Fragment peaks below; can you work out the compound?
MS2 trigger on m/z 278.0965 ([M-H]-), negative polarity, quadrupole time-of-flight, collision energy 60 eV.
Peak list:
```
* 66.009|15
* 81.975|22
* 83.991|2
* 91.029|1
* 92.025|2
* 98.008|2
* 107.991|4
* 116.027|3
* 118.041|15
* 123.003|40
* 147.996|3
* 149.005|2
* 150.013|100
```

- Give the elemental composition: C13H17N3O2S
- What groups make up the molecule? carboxylic acid; aniline nitrogen; thiophene; pyrimidine
- Proposed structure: c1cc2ncnc(NCC(CC)(CC)C(=O)O)c2s1
- Identify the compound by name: 2-ethyl-2-[({thieno[3,2-d]pyrimidin-4-yl}amino)methyl]butanoic acid
